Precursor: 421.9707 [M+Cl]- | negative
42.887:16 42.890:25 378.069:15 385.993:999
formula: C17H11BrFN3O2
fragments: 385.993 C17H10BrFN3O2-
smiles: O=C(Nc1cccnc1)c1cc(C(=O)c2c(F)cccc2Br)c[nH]1
name: ERK5-IN-2
instrument: Orbitrap ID-X
collision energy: NCE 15%
